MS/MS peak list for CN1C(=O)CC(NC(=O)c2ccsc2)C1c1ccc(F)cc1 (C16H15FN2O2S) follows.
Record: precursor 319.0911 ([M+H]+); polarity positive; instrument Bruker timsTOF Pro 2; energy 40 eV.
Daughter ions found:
	82.9957 [3]
	96.0449 [7] = C5H6NO+
	109.0454 [5] = C7H6F+
	110.9903 [48] = C5H3OS+
	115.0550 [7]
	133.0453 [8] = C9H6F+
	135.0608 [36] = C9H8F+
	149.0637 [3]
	150.0718 [5] = C9H9FN+
	162.0717 [2] = C10H9FN+
	164.0875 [16] = C10H11FN+
	177.0586 [2] = C10H8FNO+
	192.0821 [100] = C11H11FNO+
CCS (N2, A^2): 176.6
